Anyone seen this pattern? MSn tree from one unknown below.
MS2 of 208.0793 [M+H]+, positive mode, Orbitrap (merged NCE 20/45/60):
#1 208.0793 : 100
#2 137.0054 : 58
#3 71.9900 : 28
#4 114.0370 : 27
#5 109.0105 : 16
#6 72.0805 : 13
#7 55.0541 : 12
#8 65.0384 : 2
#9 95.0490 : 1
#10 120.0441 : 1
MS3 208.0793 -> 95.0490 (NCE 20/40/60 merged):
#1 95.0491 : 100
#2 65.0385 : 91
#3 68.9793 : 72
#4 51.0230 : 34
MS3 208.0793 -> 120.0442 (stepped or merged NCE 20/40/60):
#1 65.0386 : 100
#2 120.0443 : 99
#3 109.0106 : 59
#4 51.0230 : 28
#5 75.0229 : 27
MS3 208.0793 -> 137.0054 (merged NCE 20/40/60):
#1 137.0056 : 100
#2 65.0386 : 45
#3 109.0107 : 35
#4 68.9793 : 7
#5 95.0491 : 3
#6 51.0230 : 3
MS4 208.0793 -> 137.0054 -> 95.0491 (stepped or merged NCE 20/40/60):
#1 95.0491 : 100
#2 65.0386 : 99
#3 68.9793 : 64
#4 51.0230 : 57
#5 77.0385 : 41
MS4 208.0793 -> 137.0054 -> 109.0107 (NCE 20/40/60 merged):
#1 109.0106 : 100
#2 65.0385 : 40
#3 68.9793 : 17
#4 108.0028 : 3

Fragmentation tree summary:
C11H14NOS+ -(C5H7NS)-> C6H7O+
C11H14NOS+ -(C4H9N)-> C7H5OS+ -(CO)-> C6H5S+
{"formula": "C11H13NOS", "smiles": "Oc1ccccc1C(=S)N1CCCC1", "name": "K-Ras-IN-1"}
